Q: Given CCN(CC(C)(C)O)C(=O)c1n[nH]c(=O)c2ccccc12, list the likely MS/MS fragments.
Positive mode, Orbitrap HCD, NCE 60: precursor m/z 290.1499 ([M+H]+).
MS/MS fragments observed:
[44.0494,3] C2H6N+; [55.0541,16] C4H7+; [71.0728,4] C4H9N+; [72.0806,7] C4H10N+; [81.0333,12] C5H5O+; [84.0806,13] C5H10N+; [90.0337,74]; [99.1041,4] C6H13N+; [100.1119,26] C6H14N+; [117.0446,71] C7H5N2+; [130.0287,8] C8H4NO+; [135.0552,5]; [145.0395,100] C8H5N2O+; [146.0236,6]; [163.0501,29]; [191.0451,10]
